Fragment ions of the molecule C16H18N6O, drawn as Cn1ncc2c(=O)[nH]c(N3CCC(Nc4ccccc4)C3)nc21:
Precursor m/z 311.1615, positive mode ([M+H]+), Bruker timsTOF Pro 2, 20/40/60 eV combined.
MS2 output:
HIGH (over 30%): [149.0467 [C6H5N4O+] 190.0732 [C8H8N5O+] 218.1046 [C10H12N5O+] 311.1619 [C16H19N6O+]]
MID (5 to 30%): [178.0732 [C7H8N5O+]]
LOW (up to 5%): [70.0666 [C4H8N+] 175.0513]
CCS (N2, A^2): 175.4
